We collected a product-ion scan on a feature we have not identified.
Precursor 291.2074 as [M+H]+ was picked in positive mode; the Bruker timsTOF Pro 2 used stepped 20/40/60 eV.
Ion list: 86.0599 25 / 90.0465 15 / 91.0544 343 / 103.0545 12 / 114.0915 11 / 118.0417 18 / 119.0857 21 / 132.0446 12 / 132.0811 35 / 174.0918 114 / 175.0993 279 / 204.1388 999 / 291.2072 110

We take [M+H]+, so the intact neutral weighs 291.2074 - 1.0073 = 290.2001 Da.
A 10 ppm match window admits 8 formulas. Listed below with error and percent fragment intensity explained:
C17H26N2O2 +2.4 ppm, 100%
C12H27ClN6 +5.3 ppm, 59%
C10H23FN8O +7.7 ppm, 78%
Most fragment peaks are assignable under C17H26N2O2, so it is kept (+2.4 ppm, RDBE 6).
Taking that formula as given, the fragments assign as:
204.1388 C13H18NO+, loss of morpholine (C4H9NO)
175.0993 C11H13NO+, loss of C6H14NO
174.0918 C11H12NO+, loss of C6H15NO
132.0811 C9H10N+, loss of C8H17NO2
91.0544 C7H7+, loss of C10H20N2O2; benzyl/tropylium
The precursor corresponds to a C17H26N2O2 species with structure CCC(C(=O)N(C)CCN1CCOCC1)c1ccccc1.
